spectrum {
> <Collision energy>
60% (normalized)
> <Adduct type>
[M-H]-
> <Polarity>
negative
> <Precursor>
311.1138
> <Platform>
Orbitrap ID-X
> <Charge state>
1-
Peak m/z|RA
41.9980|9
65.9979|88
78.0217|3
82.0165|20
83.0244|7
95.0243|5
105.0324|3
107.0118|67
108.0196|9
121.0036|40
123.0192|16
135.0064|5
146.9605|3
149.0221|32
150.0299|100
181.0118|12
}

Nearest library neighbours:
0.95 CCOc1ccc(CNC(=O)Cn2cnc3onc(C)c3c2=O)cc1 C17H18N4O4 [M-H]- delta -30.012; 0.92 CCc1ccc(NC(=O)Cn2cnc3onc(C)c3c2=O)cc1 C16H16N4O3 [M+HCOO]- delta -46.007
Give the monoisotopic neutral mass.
312.1222
What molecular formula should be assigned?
C16H16N4O3
SMILES:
Cc1cccc(C)c1NC(=O)Cn1cnc2onc(C)c2c1=O
Which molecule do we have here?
N-(2,6-DIMETHYLPHENYL)-2-{3-METHYL-4-OXO-4H,5H-[1,2]OXAZOLO[5,4-D]PYRIMIDIN-5-YL}ACETAMIDE
